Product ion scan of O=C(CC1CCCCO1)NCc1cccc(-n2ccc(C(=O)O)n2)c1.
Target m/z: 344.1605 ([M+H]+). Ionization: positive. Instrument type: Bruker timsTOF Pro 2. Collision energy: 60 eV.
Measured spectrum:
67.0549:92[C5H7+] 77.0392:160[C6H5+] 85.0653:654[C5H9O+] 89.0391:340[C7H5+] 91.0539:59[C7H7+] 95.0245:99[C4H3N2O+] 101.0387:113 103.0547:198 117.0573:50[C8H7N+] 127.0549:70 128.0498:459[C9H6N+] 129.0553:366 130.0653:539[C9H8N+] 142.0525:71[C9H6N2+] 155.0607:947[C10H7N2+] 157.0758:83[C10H9N2+] 183.0556:836[C11H7N2O+] 185.0709:177[C11H9N2O+] 200.0823:999[C11H10N3O+] 201.0692:744
CCS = 177.8
